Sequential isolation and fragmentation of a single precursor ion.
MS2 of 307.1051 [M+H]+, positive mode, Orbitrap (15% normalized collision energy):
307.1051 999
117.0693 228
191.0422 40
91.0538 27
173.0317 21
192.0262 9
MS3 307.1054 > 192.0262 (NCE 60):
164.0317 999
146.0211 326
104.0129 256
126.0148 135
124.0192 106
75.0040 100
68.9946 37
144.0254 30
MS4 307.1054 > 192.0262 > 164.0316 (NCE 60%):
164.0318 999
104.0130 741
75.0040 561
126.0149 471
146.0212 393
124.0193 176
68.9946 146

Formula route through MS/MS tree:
C16H14F3N2O+ -(C6H10FN)-> C10H4F2NO+ -(CO)-> C9H4F2N+
- Molecular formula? C16H13F3N2O
- Propose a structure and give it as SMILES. FC(F)(F)c1ccc(C2=NC(Cc3ccccc3)CO2)nc1
